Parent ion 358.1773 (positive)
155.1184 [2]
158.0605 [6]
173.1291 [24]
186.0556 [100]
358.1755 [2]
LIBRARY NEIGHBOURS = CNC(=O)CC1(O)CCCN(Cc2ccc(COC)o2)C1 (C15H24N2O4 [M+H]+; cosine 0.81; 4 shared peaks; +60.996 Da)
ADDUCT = [M+H]+
FORMULA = C19H23N3O4
SMILES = c1ccc2ccn(CC(=O)N3CCCC(O)(CC(=O)NC)C3)c(=O)c2c1
NAME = 2-{3-hydroxy-1-[2-(1-oxo-1,2-dihydroisoquinolin-2-yl)acetyl]piperidin-3-yl}-N-methylacetamide
INSTRUMENT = Bruker timsTOF Pro 2
COLLISION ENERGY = 20 eV
CCS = 177.6
